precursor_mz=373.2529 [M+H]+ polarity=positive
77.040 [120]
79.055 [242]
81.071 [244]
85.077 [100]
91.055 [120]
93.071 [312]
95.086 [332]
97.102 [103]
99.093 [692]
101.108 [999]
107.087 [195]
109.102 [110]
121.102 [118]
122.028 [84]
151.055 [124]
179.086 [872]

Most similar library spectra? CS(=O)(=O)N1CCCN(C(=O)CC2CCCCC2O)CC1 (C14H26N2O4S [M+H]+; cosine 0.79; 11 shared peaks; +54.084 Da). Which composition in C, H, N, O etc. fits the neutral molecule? C19H36N2O3S. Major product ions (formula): 107.087 C8H11+, 101.108 C5H13N2+, 99.093 C5H11N2+, 95.086 C7H11+, 93.071 C7H9+, 81.071 C6H9+, 79.055 C6H7+, 77.040 C6H5+. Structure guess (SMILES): CCC(C)(C)C1CCC(CC(=O)N2CCCN(S(C)(=O)=O)CC2)CC1. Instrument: Bruker timsTOF Pro 2. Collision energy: 60 eV. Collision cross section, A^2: 195.7.
